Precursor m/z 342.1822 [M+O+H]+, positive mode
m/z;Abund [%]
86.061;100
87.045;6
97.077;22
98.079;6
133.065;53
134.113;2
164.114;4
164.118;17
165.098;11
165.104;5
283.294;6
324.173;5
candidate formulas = C11H25ClFN7O (+2.1 ppm), C19H23N3O2 (+3.0 ppm), C11H28ClN7S (-4.7 ppm), C16H27ClF3N (+4.9 ppm), C14H23F4N3O (+7.0 ppm); 27 CHNOPSFCl formulas within 10 ppm
formula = C19H23N3O2
fragments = 324.173 C19H22N3O2+, 164.118 C9H14N3+, 133.065 C9H9O+, 97.077 C5H9N2+, 86.061 C4H8NO+
neutral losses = H2O (water) to 324.173
name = 2-(2,3-dihydro-1-benzofuran-5-yl)-1-[2-(3,5-dimethyl-1H-pyrazol-4-yl)pyrrolidin-1-yl]ethan-1-one
smiles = C1COc2ccc(CC(=O)N3CCCC3c3c(C)n[nH]c3C)cc21
instrument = Bruker timsTOF Pro 2
collision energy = 20 eV
ccs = 189.4
